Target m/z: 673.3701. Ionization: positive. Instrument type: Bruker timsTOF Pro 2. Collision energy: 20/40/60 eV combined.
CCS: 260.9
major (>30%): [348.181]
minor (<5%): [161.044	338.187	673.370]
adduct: [2M+Na]+
formula: C18H23N5O
smiles: Cc1cc(C)cc(C2=CCN(C(=O)NCc3ncn(C)n3)CC2)c1
name: 4-(3,5-dimethylphenyl)-N-[(1-methyl-1H-1,2,4-triazol-3-yl)methyl]-1,2,3,6-tetrahydropyridine-1-carboxamide
